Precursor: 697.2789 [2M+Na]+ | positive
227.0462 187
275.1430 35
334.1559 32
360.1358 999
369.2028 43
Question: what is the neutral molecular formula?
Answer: C16H23N3O3S
Question: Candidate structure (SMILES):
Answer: CS(=O)(=O)N1CCC(CNC(=O)N2CCc3ccccc3C2)C1
Question: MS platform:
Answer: Bruker timsTOF Pro 2
Question: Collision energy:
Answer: 20/40/60 eV combined
Question: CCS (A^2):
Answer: 250.6
